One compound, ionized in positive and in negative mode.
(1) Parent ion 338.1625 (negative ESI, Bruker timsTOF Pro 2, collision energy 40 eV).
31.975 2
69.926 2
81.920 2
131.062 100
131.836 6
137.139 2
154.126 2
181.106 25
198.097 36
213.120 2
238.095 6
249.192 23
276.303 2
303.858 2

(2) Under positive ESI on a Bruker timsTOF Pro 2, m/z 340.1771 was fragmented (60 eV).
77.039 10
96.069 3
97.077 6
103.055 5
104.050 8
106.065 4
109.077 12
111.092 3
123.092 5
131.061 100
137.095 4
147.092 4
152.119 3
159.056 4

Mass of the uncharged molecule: 339.1698 from 338.1625 as [M-H]-; 339.1698 from 340.1771 as [M+H]+.
Formula: C18H21N5O2
Fragments: from the [M-H]- precursor, 131.062 C8H7N2-
Smiles: Cc1nn(C)cc1C1OCCC1NC(=O)Cc1ccc2cn[nH]c2c1
